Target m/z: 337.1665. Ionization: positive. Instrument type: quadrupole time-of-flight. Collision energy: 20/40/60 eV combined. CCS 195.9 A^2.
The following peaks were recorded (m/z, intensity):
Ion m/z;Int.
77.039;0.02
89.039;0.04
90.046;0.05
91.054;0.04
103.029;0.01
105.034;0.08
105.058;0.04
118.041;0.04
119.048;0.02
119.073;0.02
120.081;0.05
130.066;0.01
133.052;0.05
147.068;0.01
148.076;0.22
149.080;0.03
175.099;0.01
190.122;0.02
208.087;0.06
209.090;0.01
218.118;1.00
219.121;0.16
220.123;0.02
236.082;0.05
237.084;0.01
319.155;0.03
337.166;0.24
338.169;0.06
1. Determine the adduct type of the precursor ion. [M+H]+
2. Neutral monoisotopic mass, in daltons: 336.1586
3. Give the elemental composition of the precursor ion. C19H21N4O2+
4. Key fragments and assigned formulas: 218.118 C13H16NO2+, 148.076 C9H10NO+, 105.034 C7H5O+
5. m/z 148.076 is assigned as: C9H10NO+
6. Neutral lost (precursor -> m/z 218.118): C6H5N3
7. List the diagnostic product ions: 105.034 = benzoyl, 91.054 = benzyl/tropylium
8. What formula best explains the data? C19H20N4O2
9. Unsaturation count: 12
10. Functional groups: amide; nitrile; benzene ring; pyridine
11. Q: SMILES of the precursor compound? CC(C)C(=O)N(C)Cc1ccc(C(=O)Nc2ccc(C#N)cn2)cc1
